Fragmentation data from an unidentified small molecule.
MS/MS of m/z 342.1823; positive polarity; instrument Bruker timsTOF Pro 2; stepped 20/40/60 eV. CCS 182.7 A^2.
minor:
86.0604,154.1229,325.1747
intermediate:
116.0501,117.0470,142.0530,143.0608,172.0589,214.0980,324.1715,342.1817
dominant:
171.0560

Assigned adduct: [M+H]+. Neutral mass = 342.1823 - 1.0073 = 341.1750 Da.
Candidates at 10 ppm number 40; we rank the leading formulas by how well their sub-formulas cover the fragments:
C19H23N3O3 +3.2 ppm, 89%
C10H25FN7O3P +2.8 ppm, 76%
C9H21F2N9O3 +4.3 ppm, 73%
C16H25ClFN5 -9.5 ppm, 69%
C19H23N3O3 (+3.2 ppm, RDBE 10) gives the best fit to the product ions.
Annotated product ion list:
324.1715 C19H22N3O2+, loss of water (H2O)
171.0560 C10H7N2O+, loss of C9H17NO2
143.0608 C9H7N2+, loss of C10H17NO3
142.0530 C9H6N2+, loss of C10H18NO3
116.0501 C8H6N+, loss of C11H18N2O3
Annotation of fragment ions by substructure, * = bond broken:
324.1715 *C1CCCC1C1COCCN1C(=O)c1ccc(-n2cccn2)cc1
171.0560 *C(=O)c1ccc(-n2cccn2)cc1
143.0608 *c1ccc(-n2cccn2)cc1
142.0530 *c1ccc(-n2cccn2)cc1
Taken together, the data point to 2-{4-[4-(1H-pyrazol-1-yl)benzoyl]morpholin-3-yl}cyclopentan-1-ol (C19H23N3O3; c1cc(C(=O)N2CCOCC2C2CCCC2O)ccc1-n1cccn1).
